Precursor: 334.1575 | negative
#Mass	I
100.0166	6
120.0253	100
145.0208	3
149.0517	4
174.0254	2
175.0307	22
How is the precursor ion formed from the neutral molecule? [M-H]-
Candidate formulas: C17H22FN3O3 (+0.8 ppm), C14H27Cl2N5 (+1.3 ppm), C10H22FN9OS (-1.3 ppm), C20H21N3O2 (+4.2 ppm); 34 CHNOPSFCl formulas within 10 ppm
Chemical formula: C17H22FN3O3
Determine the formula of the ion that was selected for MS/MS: C17H21FN3O3-
Index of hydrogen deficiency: 8
Structure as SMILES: COCC1CN(C(=O)NCc2ccc(C#N)c(F)c2)CC(C)(C)O1
Instrument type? Bruker timsTOF Pro 2
Collision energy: 40 eV
CCS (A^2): 192.3
